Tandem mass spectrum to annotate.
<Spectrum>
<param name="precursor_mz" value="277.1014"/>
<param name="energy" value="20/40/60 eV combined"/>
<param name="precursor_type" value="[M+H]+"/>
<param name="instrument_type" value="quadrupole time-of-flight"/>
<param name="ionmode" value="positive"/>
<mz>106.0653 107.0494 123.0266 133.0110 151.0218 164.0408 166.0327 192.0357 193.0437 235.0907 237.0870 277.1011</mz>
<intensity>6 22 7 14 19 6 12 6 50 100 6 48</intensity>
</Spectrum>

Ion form [M+H]+; neutral M computed as 277.1014 - 1.0073 = 276.0941.
Mass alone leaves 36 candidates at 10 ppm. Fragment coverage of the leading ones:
C6H18ClFN6OS +2.1 ppm, 87%
C14H16N2O2S +3.2 ppm, 97%
C7H13FN8OS +8.8 ppm, 97%
Result: C14H16N2O2S (+3.2 ppm, RDBE 8). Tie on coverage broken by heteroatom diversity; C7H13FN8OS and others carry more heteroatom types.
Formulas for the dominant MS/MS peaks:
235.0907 C12H15N2OS+, loss of ketene (C2H2O)
193.0437 C9H9N2OS+, loss of C5H8O
192.0357 C9H8N2OS+, loss of C5H9O
164.0408 C8H8N2S+, loss of C6H9O2
107.0494 C7H7O+, loss of C7H10N2OS
Answer: C14H16N2O2S, CCCOc1ccc(-c2csc(NC(C)=O)n2)cc1
